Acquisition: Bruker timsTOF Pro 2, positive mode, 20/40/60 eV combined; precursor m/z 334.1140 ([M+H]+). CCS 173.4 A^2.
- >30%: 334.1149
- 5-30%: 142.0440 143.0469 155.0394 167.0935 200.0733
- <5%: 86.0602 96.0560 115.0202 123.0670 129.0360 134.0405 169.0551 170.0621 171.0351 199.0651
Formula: C15H16FN5OS
Smiles: Cn1c(SCc2cc(C#N)ccc2F)nnc1N1CCOCC1
